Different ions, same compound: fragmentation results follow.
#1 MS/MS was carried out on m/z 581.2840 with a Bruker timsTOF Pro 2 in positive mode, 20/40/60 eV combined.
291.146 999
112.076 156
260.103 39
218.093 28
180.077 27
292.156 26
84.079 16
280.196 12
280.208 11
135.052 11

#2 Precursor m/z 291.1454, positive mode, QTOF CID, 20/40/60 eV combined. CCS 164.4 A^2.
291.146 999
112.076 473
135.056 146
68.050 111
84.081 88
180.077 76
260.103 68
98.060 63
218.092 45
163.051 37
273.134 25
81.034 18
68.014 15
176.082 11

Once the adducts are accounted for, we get 290.1384 from 581.2840 as [2M+H]+; 290.1381 from 291.1454 as [M+H]+.
1. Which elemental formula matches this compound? C14H18N4O3
2. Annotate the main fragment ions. from the [2M+H]+ precursor, 291.146 C14H19N4O3+; 260.103 C13H14N3O3+; 112.076 C6H10NO+
3. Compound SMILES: CN1C(=O)CCC1CNC(=O)c1cc(=O)[nH]c(C2CC2)n1
4. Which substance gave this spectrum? 2-cyclopropyl-N-[(1-methyl-5-oxopyrrolidin-2-yl)methyl]-6-oxo-1,6-dihydropyrimidine-4-carboxamide
